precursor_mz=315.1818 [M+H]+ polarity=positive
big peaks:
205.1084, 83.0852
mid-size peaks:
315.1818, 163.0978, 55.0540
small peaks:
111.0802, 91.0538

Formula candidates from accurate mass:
C17H22N4O2 (+0.8 ppm), C12H25F3N4S (-2.2 ppm), C12H22F4N4O (+4.9 ppm); 14 CHNOPSFCl formulas within 5 ppm
Determine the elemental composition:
C17H22N4O2
Annotate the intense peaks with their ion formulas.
205.1084 C10H13N4O+; 163.0978 C8H11N4+; 111.0802 C7H11O+; 83.0852 C6H11+; 55.0540 C4H7+
Identify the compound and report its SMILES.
C(=O)(Nc1nc(C)cc(C)c1-c1noc(C)n1)C1CCCCC1
Annotated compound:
N-[4,6-DIMETHYL-3-(5-METHYL-1,2,4-OXADIAZOL-3-YL)PYRIDIN-2-YL]CYCLOHEXANECARBOXAMIDE
Instrument:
Orbitrap ID-X
Which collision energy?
NCE 30
